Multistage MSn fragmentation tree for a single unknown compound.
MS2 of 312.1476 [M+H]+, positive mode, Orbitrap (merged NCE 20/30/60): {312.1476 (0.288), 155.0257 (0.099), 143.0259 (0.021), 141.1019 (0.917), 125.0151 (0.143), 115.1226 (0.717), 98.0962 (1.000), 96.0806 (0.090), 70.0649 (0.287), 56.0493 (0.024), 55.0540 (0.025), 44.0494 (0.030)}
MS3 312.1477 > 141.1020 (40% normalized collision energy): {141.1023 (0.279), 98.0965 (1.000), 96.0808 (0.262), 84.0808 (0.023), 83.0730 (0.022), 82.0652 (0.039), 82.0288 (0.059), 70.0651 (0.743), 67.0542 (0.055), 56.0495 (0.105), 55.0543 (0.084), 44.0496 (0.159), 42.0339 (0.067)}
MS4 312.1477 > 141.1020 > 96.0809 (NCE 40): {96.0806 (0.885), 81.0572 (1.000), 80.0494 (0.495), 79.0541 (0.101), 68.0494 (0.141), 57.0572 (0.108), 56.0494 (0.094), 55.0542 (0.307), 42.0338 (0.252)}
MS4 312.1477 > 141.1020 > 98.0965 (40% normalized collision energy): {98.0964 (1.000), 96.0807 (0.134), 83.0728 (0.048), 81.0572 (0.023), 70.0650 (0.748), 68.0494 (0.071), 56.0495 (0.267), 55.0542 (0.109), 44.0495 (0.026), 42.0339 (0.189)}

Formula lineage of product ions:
C15H23ClN3O2+ -(C8H10ClNO)-> C7H13N2O+ -(CH3NO)-> C6H10N+
C15H23ClN3O2+ -(C8H10ClNO)-> C7H13N2O+ -(CHNO)-> C6H12N+
Formula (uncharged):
C15H22ClN3O2
Candidate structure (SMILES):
COc1cc(Cl)ccc1CNC(=O)NCC1CCCN1C
